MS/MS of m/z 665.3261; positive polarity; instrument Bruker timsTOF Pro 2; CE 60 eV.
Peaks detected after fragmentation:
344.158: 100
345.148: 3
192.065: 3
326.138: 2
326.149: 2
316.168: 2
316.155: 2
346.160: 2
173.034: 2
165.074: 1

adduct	[2M+Na]+
formula	C16H23N3O4
fragments	344.158 C16H23N3NaO4+
smiles	CCOc1ncc(C)cc1NC(=O)CN1CCCCC(O)C1=O
